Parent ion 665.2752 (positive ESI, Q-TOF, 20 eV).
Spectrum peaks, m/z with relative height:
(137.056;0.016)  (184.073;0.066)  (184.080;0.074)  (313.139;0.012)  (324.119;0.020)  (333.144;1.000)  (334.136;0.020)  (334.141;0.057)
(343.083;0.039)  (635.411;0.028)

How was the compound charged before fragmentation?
[2M+H]+
How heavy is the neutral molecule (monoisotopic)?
332.1348
Anyone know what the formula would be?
C15H19F3N2O3
Propose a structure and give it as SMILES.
FC(F)Oc1ccc(OC)cc1CNC(=O)NC1CCCC1F
Record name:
1-{[2-(difluoromethoxy)-5-methoxyphenyl]methyl}-3-[(1S,2R)-2-fluorocyclopentyl]urea
